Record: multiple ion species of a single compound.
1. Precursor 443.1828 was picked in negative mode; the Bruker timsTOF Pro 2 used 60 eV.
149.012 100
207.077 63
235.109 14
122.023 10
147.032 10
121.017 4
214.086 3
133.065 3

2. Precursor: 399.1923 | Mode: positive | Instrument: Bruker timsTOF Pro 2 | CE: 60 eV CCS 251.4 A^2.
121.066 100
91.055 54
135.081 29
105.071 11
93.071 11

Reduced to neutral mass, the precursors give 398.1846 from 443.1828 as [M+HCOO]-, 398.1850 from 399.1923 as [M+H]+.
Proposed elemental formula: C22H26N2O5. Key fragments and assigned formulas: from the [M+HCOO]- precursor, 235.109 C12H15N2O3-; 207.077 C10H11N2O3-; 149.012 C7H3NO3-; 122.023 C6H4NO2-; 121.017 C6H3NO2-. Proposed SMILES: CCN(CC(=O)Nc1ccc2c(c1)OCCO2)C(=O)CCc1ccccc1OC.
